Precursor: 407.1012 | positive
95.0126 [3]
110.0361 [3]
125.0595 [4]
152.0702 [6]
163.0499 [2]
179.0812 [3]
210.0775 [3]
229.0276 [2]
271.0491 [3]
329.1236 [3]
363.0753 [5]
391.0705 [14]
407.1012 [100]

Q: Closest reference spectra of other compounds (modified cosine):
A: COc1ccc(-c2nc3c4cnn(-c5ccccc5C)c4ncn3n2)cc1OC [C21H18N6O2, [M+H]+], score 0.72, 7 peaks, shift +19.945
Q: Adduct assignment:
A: [M+H]+
Q: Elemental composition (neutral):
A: C20H15ClN6O2
Q: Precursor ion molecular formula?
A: C20H16ClN6O2+
Q: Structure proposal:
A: COc1ccc(-c2nc3c4cnn(-c5ccccc5Cl)c4ncn3n2)cc1OC
Q: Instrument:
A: Orbitrap ID-X, MSn scans merged into one pseudo-MS2
Q: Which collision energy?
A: NCE 20/40/60 merged
